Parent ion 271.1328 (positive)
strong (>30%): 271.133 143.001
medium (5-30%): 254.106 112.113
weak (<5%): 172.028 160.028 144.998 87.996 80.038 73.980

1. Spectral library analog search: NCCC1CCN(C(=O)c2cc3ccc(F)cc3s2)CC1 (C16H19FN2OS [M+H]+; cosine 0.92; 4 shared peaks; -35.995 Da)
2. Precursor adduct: [M+H]+
3. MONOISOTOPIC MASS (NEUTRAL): 270.1247
4. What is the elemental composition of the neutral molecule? C12H19ClN4O
5. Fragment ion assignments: 254.106 C12H17ClN3O+, 143.001 C5H4ClN2O+, 112.113 C7H14N+, 80.038 C4H4N2+
6. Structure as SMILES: Cn1cc(Cl)c(C(=O)N2CCC(CCN)CC2)n1
7. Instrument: Bruker timsTOF Pro 2
8. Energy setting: 20/40/60 eV combined
9. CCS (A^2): 160.8
